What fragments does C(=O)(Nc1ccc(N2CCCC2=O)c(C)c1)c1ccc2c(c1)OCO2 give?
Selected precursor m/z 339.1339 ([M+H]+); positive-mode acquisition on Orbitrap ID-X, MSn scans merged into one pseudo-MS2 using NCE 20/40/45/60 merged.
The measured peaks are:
41.0386 = 0.03 = C3H5+
65.0385 = 0.70 = C5H5+
69.0333 = 0.09 = C4H5O+
121.0283 = 0.28 = C7H5O2+
121.0758 = 0.03 = C7H9N2+
132.0442 = 0.03 = C8H6NO+
139.0388 = 0.02
149.0232 = 1.00 = C8H5O3+
189.1022 = 0.14 = C11H13N2O+
217.0972 = 0.08 = C12H13N2O2+
339.1337 = 0.69 = C19H19N2O4+
